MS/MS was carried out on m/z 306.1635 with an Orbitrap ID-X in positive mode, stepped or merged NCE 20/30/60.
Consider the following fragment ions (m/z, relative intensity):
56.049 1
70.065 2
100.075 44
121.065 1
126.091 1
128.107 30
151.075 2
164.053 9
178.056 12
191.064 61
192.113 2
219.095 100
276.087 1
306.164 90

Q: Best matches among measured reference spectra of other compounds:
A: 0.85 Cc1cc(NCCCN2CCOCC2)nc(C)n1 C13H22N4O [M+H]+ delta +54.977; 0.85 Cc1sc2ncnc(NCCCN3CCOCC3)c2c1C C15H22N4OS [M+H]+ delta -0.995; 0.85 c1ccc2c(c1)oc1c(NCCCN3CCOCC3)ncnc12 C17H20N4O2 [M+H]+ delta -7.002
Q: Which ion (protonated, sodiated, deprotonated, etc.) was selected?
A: [M+H]+
Q: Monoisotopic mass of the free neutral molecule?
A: 305.1562
Q: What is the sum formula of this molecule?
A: C16H23N3OS
Q: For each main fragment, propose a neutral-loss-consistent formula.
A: 219.095 C12H15N2S+, 191.064 C10H11N2S+, 178.056 C9H10N2S+, 164.053 C9H10NS+, 128.107 C7H14NO+, 100.075 C5H10NO+
Q: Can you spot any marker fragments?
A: 100.075 = methylene-morpholinium
Q: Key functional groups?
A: tertiary amine; benzene ring; morpholine; thiazole
Q: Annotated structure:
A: Cc1ccc2sc(NCCCN3CCOCC3)nc2c1C
